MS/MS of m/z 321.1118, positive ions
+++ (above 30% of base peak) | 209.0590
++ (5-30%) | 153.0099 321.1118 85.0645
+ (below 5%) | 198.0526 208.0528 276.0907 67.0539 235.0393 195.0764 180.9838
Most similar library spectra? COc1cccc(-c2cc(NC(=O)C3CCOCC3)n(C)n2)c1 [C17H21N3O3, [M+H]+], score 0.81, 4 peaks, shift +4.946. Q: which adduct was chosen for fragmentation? [M+H]+. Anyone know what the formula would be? C15H17ClN4O2. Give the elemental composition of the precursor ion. C15H18ClN4O2+. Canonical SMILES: n1(C)nc(-c2ccccc2Cl)nc1NC(=O)C1CCOCC1. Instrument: Orbitrap ID-X. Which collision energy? 30% (normalized).
